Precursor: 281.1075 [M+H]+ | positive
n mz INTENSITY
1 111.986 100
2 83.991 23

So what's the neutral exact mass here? 280.0994. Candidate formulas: C7H11F3N8O (-2.0 ppm), C10H21N2O3PS (-3.0 ppm), C12H16N4O2S (+3.0 ppm), C7H14F2N8S (-10.0 ppm); 31 CHNOPSFCl formulas within 10 ppm. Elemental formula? C12H16N4O2S. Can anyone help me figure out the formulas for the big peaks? 111.986 C4H2NOS+; 83.991 C3H2NS+. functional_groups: amide; thiazole. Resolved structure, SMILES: CC(NC(=O)c1cscn1)c1nc(C(C)(C)C)no1. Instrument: Bruker timsTOF Pro 2. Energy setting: 60 eV. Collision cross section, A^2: 163.4.
